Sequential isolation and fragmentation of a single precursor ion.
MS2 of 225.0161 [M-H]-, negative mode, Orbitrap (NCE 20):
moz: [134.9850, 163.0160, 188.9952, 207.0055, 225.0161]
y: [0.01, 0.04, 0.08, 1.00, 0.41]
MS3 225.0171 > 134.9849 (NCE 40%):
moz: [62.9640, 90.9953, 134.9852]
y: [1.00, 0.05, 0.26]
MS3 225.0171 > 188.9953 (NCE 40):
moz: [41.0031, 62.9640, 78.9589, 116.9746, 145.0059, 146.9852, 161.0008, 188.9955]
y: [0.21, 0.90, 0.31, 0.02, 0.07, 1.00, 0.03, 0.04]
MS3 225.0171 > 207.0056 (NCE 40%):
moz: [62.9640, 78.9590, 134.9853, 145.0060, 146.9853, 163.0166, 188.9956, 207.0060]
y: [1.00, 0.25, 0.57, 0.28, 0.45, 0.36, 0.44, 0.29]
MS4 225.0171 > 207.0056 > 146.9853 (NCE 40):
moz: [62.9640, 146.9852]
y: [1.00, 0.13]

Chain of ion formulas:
C6H10O7P- -(C3H6O3)-> C3H4O4P-
C6H10O7P- -(H4O2)-> C6H6O5P-
C6H10O7P- -(H2O)-> C6H8O6P- -(C2H4O2)-> C4H4O4P-
{"formula": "C6H11O7P", "smiles": "O=C(O)CCC(CP(=O)(O)O)C(=O)O", "name": "2-(phosphonomethyl)pentanedioic acid"}
